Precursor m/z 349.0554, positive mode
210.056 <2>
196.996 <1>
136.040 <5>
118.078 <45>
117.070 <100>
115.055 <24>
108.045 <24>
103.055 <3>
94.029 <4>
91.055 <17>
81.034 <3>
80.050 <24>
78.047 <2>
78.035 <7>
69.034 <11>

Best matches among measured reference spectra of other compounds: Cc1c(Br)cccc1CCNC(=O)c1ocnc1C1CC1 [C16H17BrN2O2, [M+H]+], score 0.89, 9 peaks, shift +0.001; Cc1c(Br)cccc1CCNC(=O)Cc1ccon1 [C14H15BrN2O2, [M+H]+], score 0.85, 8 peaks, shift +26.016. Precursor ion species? [M+H]+. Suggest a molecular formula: C16H17BrN2O2. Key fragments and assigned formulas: 118.078 C9H10+, 117.070 C9H9+, 115.055 C9H7+, 108.045 C6H6NO+, 80.050 C5H6N+. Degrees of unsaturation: 9. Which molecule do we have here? N-[2-(3-bromo-2-methylphenyl)ethyl]-5-cyclopropyl-1,3-oxazole-4-carboxamide. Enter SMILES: Cc1c(Br)cccc1CCNC(=O)c1ncoc1C1CC1. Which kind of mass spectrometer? Bruker timsTOF Pro 2. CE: 60 eV. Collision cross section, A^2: 165.6.
